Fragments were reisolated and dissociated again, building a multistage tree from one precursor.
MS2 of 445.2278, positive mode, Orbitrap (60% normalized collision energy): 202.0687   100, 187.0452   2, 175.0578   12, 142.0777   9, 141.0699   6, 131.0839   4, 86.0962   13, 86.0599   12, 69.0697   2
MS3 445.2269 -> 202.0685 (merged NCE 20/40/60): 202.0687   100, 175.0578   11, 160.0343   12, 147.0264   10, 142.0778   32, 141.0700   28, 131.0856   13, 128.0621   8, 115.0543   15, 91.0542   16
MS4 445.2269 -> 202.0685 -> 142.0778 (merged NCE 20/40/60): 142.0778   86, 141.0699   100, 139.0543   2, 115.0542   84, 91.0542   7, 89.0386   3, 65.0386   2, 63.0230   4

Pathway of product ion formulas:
C23H33N4O3S+ -(C11H21N3O3)-> C12H12NS+
Which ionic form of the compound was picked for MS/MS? [M+H]+. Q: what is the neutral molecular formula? C23H32N4O3S. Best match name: E3 ligase Ligand 1A. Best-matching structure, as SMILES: Cc1ncsc1-c1ccc(C(C)NC(=O)C2CC(O)CN2C(=O)C(N)C(C)(C)C)cc1.
